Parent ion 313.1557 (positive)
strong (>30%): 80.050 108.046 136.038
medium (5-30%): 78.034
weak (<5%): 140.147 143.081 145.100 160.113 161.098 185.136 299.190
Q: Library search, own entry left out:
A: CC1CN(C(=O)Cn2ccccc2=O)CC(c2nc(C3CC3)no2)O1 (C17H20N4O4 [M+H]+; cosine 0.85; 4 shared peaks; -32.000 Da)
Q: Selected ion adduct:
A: [M+H]+
Q: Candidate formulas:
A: C18H20N2O3 (+3.3 ppm), C12H22F2N2O5 (-4.0 ppm), C11H17FN8O2 (+8.2 ppm); 37 CHNOPSFCl formulas within 10 ppm
Q: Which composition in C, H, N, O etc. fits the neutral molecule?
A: C18H20N2O3
Q: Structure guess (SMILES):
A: c1ccn(CC(=O)Nc2cccc(OC3CCCC3)c2)c(=O)c1
Q: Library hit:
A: N-[3-(cyclopentyloxy)phenyl]-2-(2-oxo-1,2-dihydropyridin-1-yl)acetamide
Q: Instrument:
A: Bruker timsTOF Pro 2
Q: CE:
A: 40 eV
